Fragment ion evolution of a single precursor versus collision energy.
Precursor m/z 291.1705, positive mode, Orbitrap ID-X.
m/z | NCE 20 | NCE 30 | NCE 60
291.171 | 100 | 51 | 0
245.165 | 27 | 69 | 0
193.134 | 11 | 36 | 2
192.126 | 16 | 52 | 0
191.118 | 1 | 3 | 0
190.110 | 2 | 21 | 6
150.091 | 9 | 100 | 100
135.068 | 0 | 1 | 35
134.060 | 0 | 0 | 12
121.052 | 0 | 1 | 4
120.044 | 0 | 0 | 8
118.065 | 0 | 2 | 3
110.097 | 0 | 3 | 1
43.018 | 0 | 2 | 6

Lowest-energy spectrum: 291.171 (C16H23N2O3+) on top. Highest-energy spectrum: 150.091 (C9H12NO+) on top.
ADDUCT: [M+H]+
FRAGMENTS: 245.165 C15H21N2O+; 193.134 C11H17N2O+; 192.126 C11H16N2O+; 190.110 C11H14N2O+; 150.091 C9H12NO+; 135.068 C8H9NO+; 134.060 C8H8NO+
FORMULA: C16H22N2O3
SMILES: COc1ccccc1N1CCN(C(C(=O)O)C2CC2)CC1
